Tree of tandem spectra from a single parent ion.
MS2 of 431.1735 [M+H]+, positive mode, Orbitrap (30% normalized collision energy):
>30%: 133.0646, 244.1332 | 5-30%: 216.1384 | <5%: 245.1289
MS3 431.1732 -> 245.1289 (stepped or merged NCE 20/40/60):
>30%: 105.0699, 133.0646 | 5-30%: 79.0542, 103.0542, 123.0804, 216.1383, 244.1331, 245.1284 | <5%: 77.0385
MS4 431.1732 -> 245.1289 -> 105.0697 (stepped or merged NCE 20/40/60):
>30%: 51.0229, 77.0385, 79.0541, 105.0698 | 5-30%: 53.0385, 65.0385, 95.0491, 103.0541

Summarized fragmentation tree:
C23H28ClN2O4+ -(C9H11ClO2)-> C14H17N2O2+ -(C6H8N2O2)-> C8H9+
Empirical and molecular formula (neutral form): C23H27ClN2O4
Best-matching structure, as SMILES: C1CC(C(=O)Nc2cc(Cl)c(OC)cc2OC)CN(C(=O)c2cc(C)cc(C)c2)C1
